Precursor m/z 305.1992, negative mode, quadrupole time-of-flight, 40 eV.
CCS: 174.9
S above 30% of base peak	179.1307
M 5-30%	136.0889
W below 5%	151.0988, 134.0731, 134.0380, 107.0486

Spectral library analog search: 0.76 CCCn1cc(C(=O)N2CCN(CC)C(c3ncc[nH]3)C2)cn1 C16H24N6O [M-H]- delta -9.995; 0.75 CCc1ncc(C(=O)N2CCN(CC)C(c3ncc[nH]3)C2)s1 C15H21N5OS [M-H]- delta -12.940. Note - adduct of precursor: [M-H]-. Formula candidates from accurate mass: C13H27FN4O3 (-0.8 ppm), C16H26N4O2 (+2.9 ppm), C11H27ClN8 (+5.7 ppm), C9H23FN10O (+8.0 ppm), C13H30N4O2S (-8.1 ppm); 11 CHNOPSFCl formulas within 10 ppm. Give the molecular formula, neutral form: C16H26N4O2. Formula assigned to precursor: C16H25N4O2-. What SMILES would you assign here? C1CN(CC)C(c2ncc[nH]2)CN1C(=O)C(C)OCC1CC1. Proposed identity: 2-(cyclopropylmethoxy)-1-[4-ethyl-3-(1H-imidazol-2-yl)piperazin-1-yl]propan-1-one.
